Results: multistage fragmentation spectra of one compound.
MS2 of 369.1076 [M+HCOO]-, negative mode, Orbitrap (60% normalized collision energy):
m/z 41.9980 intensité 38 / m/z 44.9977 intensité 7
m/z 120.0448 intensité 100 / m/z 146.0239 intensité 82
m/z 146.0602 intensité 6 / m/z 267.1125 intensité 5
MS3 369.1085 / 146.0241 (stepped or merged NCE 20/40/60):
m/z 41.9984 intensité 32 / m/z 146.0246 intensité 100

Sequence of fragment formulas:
C19H17N2O6-, minus C11H13NO4 gives C8H4NO2-
Neutral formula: C18H16N2O4
Structure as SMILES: O=C1c2ccccc2C(O)N1CCN1C(=O)c2ccccc2C1O
